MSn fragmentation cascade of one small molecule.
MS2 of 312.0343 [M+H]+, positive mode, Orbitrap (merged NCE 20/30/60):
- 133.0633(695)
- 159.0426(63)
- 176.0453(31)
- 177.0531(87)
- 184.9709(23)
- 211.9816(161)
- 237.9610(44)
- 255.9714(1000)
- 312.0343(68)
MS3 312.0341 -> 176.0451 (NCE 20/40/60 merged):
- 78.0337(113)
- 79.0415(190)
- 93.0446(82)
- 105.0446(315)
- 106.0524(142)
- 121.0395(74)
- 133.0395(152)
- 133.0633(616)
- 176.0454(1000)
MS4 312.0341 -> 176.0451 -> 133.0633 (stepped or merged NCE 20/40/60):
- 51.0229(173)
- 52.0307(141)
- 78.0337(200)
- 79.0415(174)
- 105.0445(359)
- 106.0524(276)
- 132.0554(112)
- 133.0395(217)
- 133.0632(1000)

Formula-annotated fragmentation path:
C12H15BrN3O2+ -(C4H9Br)-> C8H6N3O2+
1. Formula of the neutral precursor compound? C12H14BrN3O2
2. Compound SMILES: CC(C)(C)OC(=O)Nc1cc2cn[nH]c2cc1Br
